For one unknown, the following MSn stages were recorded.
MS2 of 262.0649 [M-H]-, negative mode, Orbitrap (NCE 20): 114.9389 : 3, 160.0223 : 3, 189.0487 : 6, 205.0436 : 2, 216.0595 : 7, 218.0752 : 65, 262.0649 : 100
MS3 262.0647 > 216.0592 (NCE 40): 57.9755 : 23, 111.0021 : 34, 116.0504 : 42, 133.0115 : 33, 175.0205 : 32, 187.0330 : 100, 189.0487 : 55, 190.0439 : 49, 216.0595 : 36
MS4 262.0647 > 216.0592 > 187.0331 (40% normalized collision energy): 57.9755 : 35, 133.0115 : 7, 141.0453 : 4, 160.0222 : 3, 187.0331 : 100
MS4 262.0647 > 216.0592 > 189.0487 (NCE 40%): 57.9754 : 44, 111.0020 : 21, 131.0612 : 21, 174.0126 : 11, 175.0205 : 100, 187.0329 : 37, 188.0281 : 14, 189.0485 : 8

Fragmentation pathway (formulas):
C12H12N3O2S- -(CH2O2)-> C11H10N3S- -(CH3N)-> C10H7N2S-
C12H12N3O2S- -(CH2O2)-> C11H10N3S- -(CHN)-> C10H9N2S-
formula: C12H13N3O2S
smiles: O=C(O)CNc1ncnc2sc3c(c12)CCCC3
